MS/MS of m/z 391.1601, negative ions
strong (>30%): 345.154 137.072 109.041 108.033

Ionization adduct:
[M+HCOO]-
Possible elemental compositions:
C15H21F3N4O2 (+0.7 ppm), C10H22ClF3N8 (+3.2 ppm), C14H26ClF3N2O2 (-4.6 ppm); 57 CHNOPSFCl formulas within 10 ppm
MolecularFormula:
C15H21F3N4O2
Known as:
1-(2-ethoxypyridin-3-yl)-3-{[1-(2,2,2-trifluoroethyl)pyrrolidin-3-yl]methyl}urea
Structure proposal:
CCOc1ncccc1NC(=O)NCC1CCN(CC(F)(F)F)C1
Instrument:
Bruker timsTOF Pro 2
Energy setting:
stepped 20/40/60 eV
CCS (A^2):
190.1
